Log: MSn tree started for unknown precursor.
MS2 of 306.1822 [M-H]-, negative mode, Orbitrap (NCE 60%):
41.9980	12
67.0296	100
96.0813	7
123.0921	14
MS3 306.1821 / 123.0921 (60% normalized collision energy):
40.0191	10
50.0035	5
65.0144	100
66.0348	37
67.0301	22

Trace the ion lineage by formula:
C16H24N3O3-, minus C9H13NO3 gives C7H11N2-
Composition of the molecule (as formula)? C16H25N3O3. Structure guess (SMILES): CC(C)(C)n1cc(C(=O)NC2(C(=O)O)CCCCCC2)cn1.
